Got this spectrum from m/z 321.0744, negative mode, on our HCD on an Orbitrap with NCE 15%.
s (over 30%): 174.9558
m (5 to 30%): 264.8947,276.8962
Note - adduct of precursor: [M+Cl]-. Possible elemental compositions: C13H18O7 (-0.9 ppm), C9H23ClN4S2 (-0.9 ppm), C12H21F3S2 (+4.6 ppm); 19 CHNOPSFCl formulas within 5 ppm. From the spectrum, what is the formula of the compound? C13H18O7. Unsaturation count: 5.
